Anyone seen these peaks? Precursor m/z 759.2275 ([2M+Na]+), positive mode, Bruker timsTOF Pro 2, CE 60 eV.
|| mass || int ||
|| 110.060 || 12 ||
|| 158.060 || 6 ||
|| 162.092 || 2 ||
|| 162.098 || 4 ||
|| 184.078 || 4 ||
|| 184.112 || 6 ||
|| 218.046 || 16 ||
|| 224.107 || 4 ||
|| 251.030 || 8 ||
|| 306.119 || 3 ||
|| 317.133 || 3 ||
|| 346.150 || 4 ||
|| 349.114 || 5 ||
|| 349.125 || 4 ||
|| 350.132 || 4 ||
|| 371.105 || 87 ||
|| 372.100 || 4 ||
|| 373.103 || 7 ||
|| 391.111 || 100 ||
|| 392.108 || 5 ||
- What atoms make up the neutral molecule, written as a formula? C17H21FN2O4S
- Can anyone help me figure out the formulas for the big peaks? 158.060 C10H8NO+; 110.060 C6H8NO+
- What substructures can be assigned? sulfone, methoxy, urea, benzene ring, pyrrolidine
- In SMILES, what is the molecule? c1ccccc1C1(F)CC1NC(=O)N1CC2C(OC)CS(=O)(=O)C2C1
